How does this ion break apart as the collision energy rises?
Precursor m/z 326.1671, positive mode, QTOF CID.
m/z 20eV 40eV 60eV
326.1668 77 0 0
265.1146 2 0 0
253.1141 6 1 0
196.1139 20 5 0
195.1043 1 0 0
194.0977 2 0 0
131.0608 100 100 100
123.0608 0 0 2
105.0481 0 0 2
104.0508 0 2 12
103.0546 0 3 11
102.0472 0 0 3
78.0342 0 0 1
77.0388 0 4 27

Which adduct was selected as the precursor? [M+H]+
Peak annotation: 196.1139 C11H15FNO+, 131.0608 C8H7N2+, 103.0546 C8H7+, 77.0388 C6H5+
Molecular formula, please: C19H20FN3O
Predicted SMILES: Cc1cc(C2CN(Cc3ccc4cn[nH]c4c3)CCO2)ccc1F
Compound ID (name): 6-{[2-(4-fluoro-3-methylphenyl)morpholin-4-yl]methyl}-1H-indazole
